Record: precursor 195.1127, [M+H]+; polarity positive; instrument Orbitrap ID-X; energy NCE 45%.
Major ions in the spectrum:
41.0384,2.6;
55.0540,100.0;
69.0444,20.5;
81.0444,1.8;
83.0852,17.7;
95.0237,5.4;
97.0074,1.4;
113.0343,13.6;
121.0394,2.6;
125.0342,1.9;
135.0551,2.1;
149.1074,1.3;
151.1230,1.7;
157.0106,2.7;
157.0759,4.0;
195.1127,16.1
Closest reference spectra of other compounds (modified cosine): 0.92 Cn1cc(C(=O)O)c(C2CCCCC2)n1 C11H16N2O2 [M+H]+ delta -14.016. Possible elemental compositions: C10H14N2O2 (-0.5 ppm), C5H15ClN6 (+3.9 ppm). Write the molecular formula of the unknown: C10H14N2O2. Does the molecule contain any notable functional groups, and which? carboxylic acid, pyrazole. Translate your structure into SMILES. C1CCCC(c2[nH]ncc2C(=O)O)C1.
